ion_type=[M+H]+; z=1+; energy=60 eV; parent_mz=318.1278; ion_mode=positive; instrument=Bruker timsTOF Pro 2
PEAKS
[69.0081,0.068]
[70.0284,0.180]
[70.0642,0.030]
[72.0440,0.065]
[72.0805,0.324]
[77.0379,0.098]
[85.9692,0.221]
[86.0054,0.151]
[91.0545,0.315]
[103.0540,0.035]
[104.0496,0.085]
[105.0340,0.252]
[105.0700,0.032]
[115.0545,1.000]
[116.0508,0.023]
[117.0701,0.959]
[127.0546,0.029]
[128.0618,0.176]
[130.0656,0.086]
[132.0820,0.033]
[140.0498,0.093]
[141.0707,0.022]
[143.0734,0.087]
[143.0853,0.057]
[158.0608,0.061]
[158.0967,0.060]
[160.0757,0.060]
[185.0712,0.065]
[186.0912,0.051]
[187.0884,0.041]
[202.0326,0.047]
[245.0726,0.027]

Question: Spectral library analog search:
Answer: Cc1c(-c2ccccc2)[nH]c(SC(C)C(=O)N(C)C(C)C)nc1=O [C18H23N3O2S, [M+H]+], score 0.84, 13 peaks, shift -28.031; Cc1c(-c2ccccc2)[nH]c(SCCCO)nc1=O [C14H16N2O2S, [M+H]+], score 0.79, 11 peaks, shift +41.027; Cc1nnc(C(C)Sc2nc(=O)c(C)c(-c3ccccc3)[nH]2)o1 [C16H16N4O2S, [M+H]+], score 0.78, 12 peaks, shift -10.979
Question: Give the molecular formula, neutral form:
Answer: C16H19N3O2S
Question: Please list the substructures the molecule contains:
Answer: amide; thioether; benzene ring; pyrimidine
Question: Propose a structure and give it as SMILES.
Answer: Cc1c(-c2ccccc2)[nH]c(SC(C)C(=O)N(C)C)nc1=O
